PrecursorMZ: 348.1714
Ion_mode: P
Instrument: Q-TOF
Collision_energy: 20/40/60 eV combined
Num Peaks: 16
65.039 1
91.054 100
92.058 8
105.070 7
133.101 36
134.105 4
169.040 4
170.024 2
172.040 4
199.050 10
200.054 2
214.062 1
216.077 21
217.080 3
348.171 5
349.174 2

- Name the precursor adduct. [M+H]+
- Anyone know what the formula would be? C21H21N3O2
- Deduced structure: C(NCc1nc2c(oc3ccccc32)c(=O)[nH]1)(c1ccccc1)C(C)C
